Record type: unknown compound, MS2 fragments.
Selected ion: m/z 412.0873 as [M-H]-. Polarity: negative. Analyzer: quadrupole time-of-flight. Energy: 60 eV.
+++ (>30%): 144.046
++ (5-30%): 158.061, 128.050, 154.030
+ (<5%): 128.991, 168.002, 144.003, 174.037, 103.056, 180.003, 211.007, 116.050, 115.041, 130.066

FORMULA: C21H17ClFN3O3
SMILES: O=C(Cn1ccc2ccccc2c1=O)NC1CC(=O)N(c2ccc(Cl)c(F)c2)C1
